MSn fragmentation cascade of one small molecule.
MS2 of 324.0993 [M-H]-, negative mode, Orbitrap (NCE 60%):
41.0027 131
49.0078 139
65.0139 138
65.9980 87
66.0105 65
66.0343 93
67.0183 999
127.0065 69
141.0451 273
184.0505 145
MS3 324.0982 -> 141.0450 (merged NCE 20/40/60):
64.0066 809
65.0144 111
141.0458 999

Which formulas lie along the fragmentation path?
C17H14N3O4- -(C8H9NO4)-> C9H5N2-
Question: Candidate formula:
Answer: C17H15N3O4
Question: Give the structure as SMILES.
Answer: CCOC(=O)c1cnn(-c2ccccc2)c1NC(=O)c1ccco1
